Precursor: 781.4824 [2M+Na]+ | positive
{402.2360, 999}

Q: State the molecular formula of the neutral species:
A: C20H33N3O4
Q: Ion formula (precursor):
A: C40H66N6NaO8+
Q: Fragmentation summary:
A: 402.2360 C20H33N3NaO4+
Q: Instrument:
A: Bruker timsTOF Pro 2
Q: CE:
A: 20 eV
Q: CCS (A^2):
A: 274.0
